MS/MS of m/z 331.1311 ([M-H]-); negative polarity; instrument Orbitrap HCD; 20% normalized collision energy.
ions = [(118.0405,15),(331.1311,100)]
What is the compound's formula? C18H16N6O
Write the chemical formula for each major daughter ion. 118.0405 C6H4N3-
Structural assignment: Cc1cc(C)n(-c2ccc(NC(=O)c3[nH]nc4ncccc34)cc2)n1
